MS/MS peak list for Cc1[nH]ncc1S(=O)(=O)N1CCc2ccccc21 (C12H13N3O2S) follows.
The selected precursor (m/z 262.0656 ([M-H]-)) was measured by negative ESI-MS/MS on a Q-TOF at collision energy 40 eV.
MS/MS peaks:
Mass | relative abundance | annotation
144.000 | 50.1 | C4H4N2O2S-
96.034 | 22.7 | 
80.039 | 100.0 | C4H4N2-
Collision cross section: 155.0
